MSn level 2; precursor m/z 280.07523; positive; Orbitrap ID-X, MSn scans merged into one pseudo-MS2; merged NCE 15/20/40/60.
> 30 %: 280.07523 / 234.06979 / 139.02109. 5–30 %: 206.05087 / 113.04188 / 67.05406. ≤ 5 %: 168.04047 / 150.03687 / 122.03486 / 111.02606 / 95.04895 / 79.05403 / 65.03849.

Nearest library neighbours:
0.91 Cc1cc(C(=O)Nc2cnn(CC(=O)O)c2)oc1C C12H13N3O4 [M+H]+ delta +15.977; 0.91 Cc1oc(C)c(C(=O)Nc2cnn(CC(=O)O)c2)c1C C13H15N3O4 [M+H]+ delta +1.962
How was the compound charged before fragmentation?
[M+H]+
Formula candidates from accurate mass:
C12H13N3O3S (+0.7 ppm), C10H15F2N3S2 (+1.5 ppm), C12H11ClFN5 (-2.7 ppm), C9H17ClF3NOS (+2.9 ppm), C8H17F3NO2PS (+3.5 ppm); 20 CHNOPSFCl formulas within 5 ppm
Identify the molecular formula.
C12H13N3O3S
Assigned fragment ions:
234.06979 C11H12N3OS+; 139.02109 C7H7OS+; 113.04188 C6H9S+; 111.02606 C6H7S+
Moieties:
carboxylic acid; amide; thiophene; pyrazole
Annotated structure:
Cc1cc(C(=O)Nc2cnn(CC(=O)O)c2)sc1C
